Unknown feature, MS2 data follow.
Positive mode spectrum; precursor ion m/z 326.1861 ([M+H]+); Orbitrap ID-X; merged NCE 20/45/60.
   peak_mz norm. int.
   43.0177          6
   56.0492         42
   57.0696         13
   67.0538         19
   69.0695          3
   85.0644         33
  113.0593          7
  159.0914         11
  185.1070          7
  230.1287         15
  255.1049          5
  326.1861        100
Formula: C19H23N3O2
Smiles: n1(C2CN(C(=O)C3CCOCC3)C2)c(C2CC2)nc2ccccc21
